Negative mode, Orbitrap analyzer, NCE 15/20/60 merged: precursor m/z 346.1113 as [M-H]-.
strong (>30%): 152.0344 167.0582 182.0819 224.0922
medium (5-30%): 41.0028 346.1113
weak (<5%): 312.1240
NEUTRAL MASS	347.1191
PRECURSOR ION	C18H20NO4S-
FRAGMENTS	224.0922 C11H14NO4-, 182.0819 C9H12NO3-, 167.0582 C8H9NO3-, 41.0028 C2HO-
FORMULA	C18H21NO4S
RDBE	9
GROUPS	amide; methoxy; thioether; benzene ring
SMILES	COc1cc(NC(=O)CSCc2ccccc2)cc(OC)c1OC
NAME	2-(benzylsulfanyl)-N-(3,4,5-trimethoxyphenyl)acetamide
